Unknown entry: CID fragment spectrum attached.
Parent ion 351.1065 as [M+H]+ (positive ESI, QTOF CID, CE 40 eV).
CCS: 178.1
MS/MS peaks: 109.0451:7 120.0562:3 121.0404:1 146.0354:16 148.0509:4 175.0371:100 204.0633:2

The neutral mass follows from [M+H]+ as 351.1065 - 1.0073 = 350.0992 Da.
Note: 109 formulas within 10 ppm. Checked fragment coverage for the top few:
C16H13F3N4O2 +0.5 ppm, 100%
C9H13F3N10S -1.5 ppm, 100%
C11H11FN10O3 -2.1 ppm, 100%
C13H14F4N4O3 -2.8 ppm, 100%
C11H14ClF3N8 +2.9 ppm, 100%
Both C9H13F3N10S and C16H13F3N4O2 rationalize the MS/MS pattern to the same extent, and the correct formula is C16H13F3N4O2 (+0.5 ppm, RDBE 11).
Taking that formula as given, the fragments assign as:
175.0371 C8H6F3O+, loss of C8H8N4O
148.0509 C7H6N3O+, loss of C9H8F3NO
146.0354 C7H4N3O+, loss of C9H10F3NO
Identified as CN(Cc1ccc(OC(F)(F)F)cc1)C(=O)c1cnn2ncccc12 (molecular formula C16H13F3N4O2).
